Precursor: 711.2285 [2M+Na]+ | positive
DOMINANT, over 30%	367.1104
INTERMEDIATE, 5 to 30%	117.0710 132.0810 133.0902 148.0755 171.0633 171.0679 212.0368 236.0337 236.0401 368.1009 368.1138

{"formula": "C18H20N2O3S", "precursor_ion": "C36H40N4NaO6S2+", "rdbe": "10", "smiles": "CC(=O)Nc1cc(S(=O)(=O)NC2CC2c2ccccc2)ccc1C", "instrument": "Bruker timsTOF Pro 2", "collision_energy": "60 eV", "ccs": "250.9"}
